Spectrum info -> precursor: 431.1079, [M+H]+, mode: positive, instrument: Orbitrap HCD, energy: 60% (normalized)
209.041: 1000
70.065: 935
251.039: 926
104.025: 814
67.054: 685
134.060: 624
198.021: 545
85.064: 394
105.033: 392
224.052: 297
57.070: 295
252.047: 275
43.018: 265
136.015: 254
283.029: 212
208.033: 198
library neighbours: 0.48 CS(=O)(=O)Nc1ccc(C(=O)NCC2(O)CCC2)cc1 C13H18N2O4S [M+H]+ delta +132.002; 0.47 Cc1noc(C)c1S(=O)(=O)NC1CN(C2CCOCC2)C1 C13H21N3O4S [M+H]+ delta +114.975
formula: C21H22N2O4S2
diagnostic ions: 105.033 = benzoyl, 57.070 = butyl cation
class: Benzene and substituted derivatives / Benzenesulfonamides
smiles: CN(CC1CCCO1)S(=O)(=O)c1ccc(C(=O)Nc2ccc3sccc3c2)cc1
